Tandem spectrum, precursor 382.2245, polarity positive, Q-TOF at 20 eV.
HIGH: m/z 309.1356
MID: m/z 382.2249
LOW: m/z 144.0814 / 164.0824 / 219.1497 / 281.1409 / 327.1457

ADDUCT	[M+H]+
CANDIDATE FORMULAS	C21H27N5O2 (+2.0 ppm), C15H29F2N5O4 (-4.0 ppm), C20H31NO6 (+5.5 ppm), C14H32N5O5P (+8.2 ppm), C26H27N3 (-8.6 ppm); 36 CHNOPSFCl formulas within 10 ppm
FORMULA	C21H27N5O2
RDBE	11
SMILES	N(C)(C(=O)c1cc(NCc2cc(-c3cnn(C)c3C)no2)ccc1C)C(C)C
